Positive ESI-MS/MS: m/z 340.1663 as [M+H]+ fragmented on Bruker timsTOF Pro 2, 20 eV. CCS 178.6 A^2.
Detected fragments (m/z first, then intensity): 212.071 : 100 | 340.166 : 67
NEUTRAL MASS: 339.1583
FORMULA: C19H21N3O3
SMILES: c1cc(C(=O)N2CC(C)C(C(N)=O)C2)cc(-c2ccccn2)c1OC
